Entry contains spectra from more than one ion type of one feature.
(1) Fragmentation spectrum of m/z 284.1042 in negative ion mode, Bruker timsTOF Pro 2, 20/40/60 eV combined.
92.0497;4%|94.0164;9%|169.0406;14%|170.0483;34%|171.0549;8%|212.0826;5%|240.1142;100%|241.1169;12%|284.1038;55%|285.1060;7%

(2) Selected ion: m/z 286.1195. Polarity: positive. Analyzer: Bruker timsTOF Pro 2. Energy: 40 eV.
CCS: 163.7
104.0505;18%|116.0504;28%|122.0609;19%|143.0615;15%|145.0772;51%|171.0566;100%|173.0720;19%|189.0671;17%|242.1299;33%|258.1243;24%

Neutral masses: 285.1115 from 284.1042 as [M-H]-; 285.1122 from 286.1195 as [M+H]+.
Formula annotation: C15H15N3O3
Product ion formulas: from the [M-H]- precursor, 240.1142 C14H14N3O-, 212.0826 C12H10N3O-, 170.0483 C10H6N2O-, 169.0406 C10H5N2O-, 94.0164 C4H2N2O-
What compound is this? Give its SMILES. C1(C(=O)O)CCCN1C(=O)c1cncn1-c1ccccc1
